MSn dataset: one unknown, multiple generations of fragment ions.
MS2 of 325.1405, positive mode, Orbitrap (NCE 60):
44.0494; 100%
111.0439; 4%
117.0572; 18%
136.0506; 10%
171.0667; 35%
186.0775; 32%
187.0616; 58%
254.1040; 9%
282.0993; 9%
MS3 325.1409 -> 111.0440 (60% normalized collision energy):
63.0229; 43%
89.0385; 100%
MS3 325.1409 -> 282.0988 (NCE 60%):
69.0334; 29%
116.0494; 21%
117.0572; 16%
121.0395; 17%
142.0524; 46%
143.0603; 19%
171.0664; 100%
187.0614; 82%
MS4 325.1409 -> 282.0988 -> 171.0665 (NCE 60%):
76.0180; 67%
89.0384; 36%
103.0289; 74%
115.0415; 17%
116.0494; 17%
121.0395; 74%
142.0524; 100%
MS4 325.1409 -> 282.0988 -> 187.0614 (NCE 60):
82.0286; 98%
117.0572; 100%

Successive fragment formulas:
C16H17N6O2+ -(C2H5N)-> C14H12N5O2+
{"adduct": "[M+H]+", "formula": "C16H16N6O2", "smiles": "c1cnn(-c2cc(-c3noc(C45CNCC4COC5)n3)ccn2)c1"}
